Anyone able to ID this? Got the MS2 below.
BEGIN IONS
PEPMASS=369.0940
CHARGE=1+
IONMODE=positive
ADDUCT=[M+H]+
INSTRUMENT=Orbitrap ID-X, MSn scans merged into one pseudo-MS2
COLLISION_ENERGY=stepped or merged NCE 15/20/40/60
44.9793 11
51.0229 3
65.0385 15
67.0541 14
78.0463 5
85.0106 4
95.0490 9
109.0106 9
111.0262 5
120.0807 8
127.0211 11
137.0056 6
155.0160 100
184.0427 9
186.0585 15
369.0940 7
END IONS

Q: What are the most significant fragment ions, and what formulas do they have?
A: 186.0585 C8H12NO2S+, 184.0427 C8H10NO2S+, 155.0160 C7H7O2S+, 137.0056 C7H5OS+, 127.0211 C6H7OS+, 111.0262 C6H7S+, 109.0106 C6H5S+, 78.0463 C6H6+
Q: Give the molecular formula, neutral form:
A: C16H20N2O4S2
Q: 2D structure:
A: Cc1sc(C(=O)O)cc1CN(C)C(C)c1ccc(S(N)(=O)=O)cc1
